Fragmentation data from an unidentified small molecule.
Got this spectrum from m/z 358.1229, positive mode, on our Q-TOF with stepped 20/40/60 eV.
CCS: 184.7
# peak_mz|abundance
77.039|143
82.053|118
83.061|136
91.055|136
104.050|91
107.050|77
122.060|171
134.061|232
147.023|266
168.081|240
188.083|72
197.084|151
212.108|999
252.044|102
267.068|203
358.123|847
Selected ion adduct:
[M+H]+
Give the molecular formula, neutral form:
C18H19N3O3S
Annotated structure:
COc1ccc(N(Cc2ccccc2)S(=O)(=O)c2cnn(C)c2)cc1
